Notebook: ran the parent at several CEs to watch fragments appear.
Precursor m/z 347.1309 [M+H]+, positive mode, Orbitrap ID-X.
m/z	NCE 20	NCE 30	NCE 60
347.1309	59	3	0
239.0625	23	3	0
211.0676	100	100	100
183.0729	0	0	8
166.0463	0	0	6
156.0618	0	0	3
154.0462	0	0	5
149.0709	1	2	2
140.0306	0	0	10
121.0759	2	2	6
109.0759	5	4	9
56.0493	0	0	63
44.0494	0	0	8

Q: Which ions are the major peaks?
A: 239.0625 C11H9F2N2O2+, 211.0676 C10H9F2N2O+, 56.0493 C3H6N+
Q: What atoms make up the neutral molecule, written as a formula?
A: C17H16F2N4O2
Q: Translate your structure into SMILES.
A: c1cc(C)cc(NC(=O)CN2CCN(c3ccc(F)c(F)c3)C2=O)n1
